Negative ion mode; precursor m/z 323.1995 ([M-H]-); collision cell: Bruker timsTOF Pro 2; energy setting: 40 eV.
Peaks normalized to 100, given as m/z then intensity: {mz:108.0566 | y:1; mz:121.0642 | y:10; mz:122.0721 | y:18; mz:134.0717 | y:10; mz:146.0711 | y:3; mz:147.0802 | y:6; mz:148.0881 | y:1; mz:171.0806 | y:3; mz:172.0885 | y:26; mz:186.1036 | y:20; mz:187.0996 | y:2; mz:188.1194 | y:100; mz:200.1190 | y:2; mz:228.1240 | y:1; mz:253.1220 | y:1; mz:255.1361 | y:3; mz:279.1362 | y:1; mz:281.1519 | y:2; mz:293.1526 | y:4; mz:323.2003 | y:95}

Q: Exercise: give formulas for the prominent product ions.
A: 188.1194 C11H14N3-, 186.1036 C11H12N3-, 172.0885 C10H10N3-, 122.0721 C6H8N3-, 121.0642 C6H7N3-
Q: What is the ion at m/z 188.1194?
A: C11H14N3-
Q: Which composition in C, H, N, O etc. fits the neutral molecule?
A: C18H24N6
Q: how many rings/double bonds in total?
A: 10
Q: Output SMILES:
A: Cc1cnc(N2CC(c3nc(C4CC4)n[nH]3)C(C3CC3)C2)nc1C
